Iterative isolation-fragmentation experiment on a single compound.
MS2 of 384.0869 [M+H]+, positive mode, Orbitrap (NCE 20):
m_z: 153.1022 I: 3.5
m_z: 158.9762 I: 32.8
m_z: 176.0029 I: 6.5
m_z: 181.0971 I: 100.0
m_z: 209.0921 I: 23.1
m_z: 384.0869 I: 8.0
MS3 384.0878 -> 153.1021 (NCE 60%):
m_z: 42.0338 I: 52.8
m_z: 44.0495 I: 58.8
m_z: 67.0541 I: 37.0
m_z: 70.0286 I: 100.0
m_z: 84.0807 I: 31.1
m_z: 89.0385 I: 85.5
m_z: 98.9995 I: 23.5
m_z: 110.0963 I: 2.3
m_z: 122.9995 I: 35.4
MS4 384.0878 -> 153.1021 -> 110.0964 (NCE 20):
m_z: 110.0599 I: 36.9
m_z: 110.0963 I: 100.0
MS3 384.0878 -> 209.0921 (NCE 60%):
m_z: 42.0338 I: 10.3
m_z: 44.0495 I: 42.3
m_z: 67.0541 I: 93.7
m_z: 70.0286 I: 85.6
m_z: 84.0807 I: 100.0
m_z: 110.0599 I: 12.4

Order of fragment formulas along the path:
C17H20Cl2N3O3+ -(C9H7Cl2NO2)-> C8H13N2O+ -(CHNO)-> C7H12N+
C17H20Cl2N3O3+ -(C7H7Cl2N)-> C10H13N2O3+
Formula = C17H19Cl2N3O3
Smiles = CC(C(=O)NCc1ccc(Cl)cc1Cl)N1C(=O)NC2(CCCC2)C1=O
